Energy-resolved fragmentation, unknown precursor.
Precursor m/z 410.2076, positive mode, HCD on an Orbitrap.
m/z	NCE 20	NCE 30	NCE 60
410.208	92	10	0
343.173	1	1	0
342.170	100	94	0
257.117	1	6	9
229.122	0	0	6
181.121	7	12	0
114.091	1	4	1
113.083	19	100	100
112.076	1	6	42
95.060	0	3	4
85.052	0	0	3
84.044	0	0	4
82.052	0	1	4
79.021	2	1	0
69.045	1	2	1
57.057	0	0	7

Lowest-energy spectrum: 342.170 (C20H24NO4+) on top. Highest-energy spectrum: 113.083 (C6H11NO+) on top.
1. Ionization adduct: [M+H]+
2. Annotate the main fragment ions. 342.170 C20H24NO4+, 181.121 C9H15N3O+, 113.083 C6H11NO+, 112.076 C6H10NO+
3. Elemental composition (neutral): C23H27N3O4
4. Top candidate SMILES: Cc1c(OC(C)C(=O)NCCCn2ccnc2)ccc2c3c(c(=O)oc12)CCCC3
5. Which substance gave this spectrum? N-[3-(1H-imidazol-1-yl)propyl]-2-[(4-methyl-6-oxo-7,8,9,10-tetrahydro-6H-benzo[c]chromen-3-yl)oxy]propanamide
